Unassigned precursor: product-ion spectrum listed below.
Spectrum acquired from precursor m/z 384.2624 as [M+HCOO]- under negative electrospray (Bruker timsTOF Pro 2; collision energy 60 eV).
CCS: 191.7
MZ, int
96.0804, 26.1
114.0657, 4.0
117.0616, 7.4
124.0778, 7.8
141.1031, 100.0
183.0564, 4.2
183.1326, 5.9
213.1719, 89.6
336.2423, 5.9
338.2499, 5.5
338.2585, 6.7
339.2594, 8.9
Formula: C17H33N5O2. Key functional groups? amide, primary amine, secondary amine, piperidine. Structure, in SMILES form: CC1(C(=O)NCC(CN)NC(=O)C2(C)CCCCN2)CCCCN1. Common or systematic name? N-{1-amino-3-[(2-methylpiperidin-2-yl)formamido]propan-2-yl}-2-methylpiperidine-2-carboxamide.
